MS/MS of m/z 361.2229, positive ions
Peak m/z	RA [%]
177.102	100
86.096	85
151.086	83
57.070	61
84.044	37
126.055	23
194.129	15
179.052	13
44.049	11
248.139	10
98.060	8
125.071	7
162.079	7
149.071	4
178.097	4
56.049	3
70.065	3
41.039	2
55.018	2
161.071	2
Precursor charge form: [M+H]+
neutral_monoisotopic_mass: 360.2161
Which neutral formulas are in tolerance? C16H32ClF3N2O (+0.3 ppm), C19H28N4O3 (-1.4 ppm), C18H32O7 (+2.3 ppm), C12H28N10OS (-3.3 ppm), C16H29FN4O4 (-4.6 ppm); 16 CHNOPSFCl formulas within 5 ppm
Formula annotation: C19H28N4O3
What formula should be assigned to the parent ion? C19H29N4O3+
Assign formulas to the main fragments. 177.102 C10H13N2O+, 151.086 C8H11N2O+, 86.096 C5H12N+
What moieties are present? amide, lactam, methoxy, pyridine, piperazine
Proposed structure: COc1ccnc(N2CCN(C(=O)C3CC(=O)N(CC(C)C)C3)CC2)c1
Instrument: Orbitrap ID-X
Which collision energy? NCE 60
